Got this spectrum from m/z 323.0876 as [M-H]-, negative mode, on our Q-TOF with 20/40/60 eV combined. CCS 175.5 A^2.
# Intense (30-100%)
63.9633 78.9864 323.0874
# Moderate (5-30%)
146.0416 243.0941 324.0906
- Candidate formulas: C15H17FN2O3S (+1.5 ppm), C14H19ClF2O4 (+2.7 ppm), C11H17FN2O8 (-6.2 ppm); 74 CHNOPSFCl formulas within 10 ppm
- Neutral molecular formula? C15H17FN2O3S
- Identify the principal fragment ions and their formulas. 146.0416 C9H5FN-; 78.9864 CH3O2S-; 63.9633 O2S-
- Which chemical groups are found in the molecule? amide; sulfone; benzene ring; pyridine; aryl fluoride
- Structure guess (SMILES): CC(C)(CNC(=O)c1cnc2ccc(F)cc2c1)S(C)(=O)=O
